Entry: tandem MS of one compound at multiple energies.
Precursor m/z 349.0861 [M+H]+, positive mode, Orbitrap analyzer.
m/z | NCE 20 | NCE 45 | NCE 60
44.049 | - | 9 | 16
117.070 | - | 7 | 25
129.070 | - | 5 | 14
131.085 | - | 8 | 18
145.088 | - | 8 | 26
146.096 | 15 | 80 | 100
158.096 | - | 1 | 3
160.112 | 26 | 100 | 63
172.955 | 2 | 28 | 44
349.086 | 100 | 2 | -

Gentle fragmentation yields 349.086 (C18H19Cl2N2O+) as the main ion, while stronger fragmentation makes 146.096 (C10H12N+) the main ion.
Note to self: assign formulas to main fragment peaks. 172.955 C7H3Cl2O+, 160.112 C11H14N+, 146.096 C10H12N+, 145.088 C10H11N+, 131.085 C10H11+, 129.070 C10H9+, 117.070 C9H9+, 44.049 C2H6N+. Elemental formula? C18H18Cl2N2O. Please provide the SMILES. c12ccccc1CCN(C)C2CNC(=O)c1ccc(Cl)c(Cl)c1. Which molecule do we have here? BPR1M97.
